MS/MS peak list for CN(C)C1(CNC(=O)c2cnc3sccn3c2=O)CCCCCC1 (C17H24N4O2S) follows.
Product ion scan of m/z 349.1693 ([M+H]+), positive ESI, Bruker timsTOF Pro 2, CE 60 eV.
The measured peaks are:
# tall, >30%
111.0020; 178.9921
# medium, 5-30%
67.0548
# short, <5%
81.0705; 83.9907; 109.1019
CCS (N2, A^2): 183.6
